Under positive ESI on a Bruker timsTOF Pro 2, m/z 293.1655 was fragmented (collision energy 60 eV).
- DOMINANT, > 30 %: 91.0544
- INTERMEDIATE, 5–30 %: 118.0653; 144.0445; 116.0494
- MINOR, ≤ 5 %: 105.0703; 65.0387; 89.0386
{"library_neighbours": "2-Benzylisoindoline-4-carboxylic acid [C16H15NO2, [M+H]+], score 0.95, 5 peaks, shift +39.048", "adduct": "[M+H]+", "formula": "C19H20N2O", "smiles": "c1cccc2[nH]cc(C(=O)NC(c3ccccc3)C(C)C)c12", "name": "N-(2-methyl-1-phenylpropyl)-1H-indole-3-carboxamide"}
